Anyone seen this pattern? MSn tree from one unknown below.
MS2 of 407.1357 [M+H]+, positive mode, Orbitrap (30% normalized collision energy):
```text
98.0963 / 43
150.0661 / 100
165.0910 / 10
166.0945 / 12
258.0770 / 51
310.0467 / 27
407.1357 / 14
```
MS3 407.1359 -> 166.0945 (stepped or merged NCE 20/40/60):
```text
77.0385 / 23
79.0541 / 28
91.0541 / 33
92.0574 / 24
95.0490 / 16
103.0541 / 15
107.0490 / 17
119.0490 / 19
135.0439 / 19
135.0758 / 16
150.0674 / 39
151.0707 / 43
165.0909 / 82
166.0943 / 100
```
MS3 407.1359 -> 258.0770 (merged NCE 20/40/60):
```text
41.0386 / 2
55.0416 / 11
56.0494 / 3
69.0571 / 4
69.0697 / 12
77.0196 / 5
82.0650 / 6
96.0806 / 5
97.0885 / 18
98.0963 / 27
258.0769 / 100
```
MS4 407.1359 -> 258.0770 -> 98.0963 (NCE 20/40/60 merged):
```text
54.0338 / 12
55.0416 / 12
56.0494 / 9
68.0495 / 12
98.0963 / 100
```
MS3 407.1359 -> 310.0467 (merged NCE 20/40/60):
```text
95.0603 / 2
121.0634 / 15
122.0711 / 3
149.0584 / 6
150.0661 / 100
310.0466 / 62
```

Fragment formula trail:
C16H22F3N4O3S+ -(C7H7N3O)-> C9H15F3NO2S+ -(C3H3F3O2S)-> C6H12N+
Question: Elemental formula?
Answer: C16H21F3N4O3S
Question: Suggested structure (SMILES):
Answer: Cc1cn2nc(OCC3CCN(S(=O)(=O)CCC(F)(F)F)CC3)ccc2n1
